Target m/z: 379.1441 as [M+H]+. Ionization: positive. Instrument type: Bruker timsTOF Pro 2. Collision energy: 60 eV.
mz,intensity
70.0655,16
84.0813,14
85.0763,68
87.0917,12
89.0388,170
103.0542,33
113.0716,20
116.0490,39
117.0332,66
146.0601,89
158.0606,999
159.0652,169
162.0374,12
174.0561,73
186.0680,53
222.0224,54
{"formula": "C17H22N4O4S", "smiles": "Cc1nc(-c2ccc(S(=O)(=O)NCCCN3CCNC(=O)C3)cc2)co1"}
